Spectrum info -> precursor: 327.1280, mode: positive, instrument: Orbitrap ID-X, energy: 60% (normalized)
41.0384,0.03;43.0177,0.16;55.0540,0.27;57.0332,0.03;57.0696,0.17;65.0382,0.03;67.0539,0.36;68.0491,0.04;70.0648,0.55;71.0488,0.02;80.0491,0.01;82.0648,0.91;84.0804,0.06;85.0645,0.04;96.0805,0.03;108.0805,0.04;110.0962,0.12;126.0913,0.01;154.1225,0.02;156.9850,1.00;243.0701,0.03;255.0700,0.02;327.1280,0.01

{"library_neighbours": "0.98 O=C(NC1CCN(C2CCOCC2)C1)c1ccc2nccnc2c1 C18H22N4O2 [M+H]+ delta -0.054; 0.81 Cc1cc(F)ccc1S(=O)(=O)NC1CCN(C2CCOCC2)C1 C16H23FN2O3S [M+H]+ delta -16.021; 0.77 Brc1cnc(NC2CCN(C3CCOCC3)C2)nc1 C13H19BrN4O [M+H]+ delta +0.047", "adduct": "[M+H]+", "candidate_formulas": "C12H13F3N8 (-2.5 ppm), C16H20ClFN2O2 (+3.0 ppm), C15H23N2O2PS (-3.3 ppm); 23 CHNOPSFCl formulas within 5 ppm", "formula": "C16H20ClFN2O2", "fragments": "156.9850 C7H3ClFO+, 82.0648 C5H8N+, 70.0648 C4H8N+, 67.0539 C5H7+, 55.0540 C4H7+", "diagnostic_ions": "70.0648 = pyrrolinium (proline/pyrrolidine immonium), 57.0696 = butyl cation", "rdbe": "7", "smiles": "Clc1cc(F)ccc1C(=O)NC1CCN(C2CCOCC2)C1"}
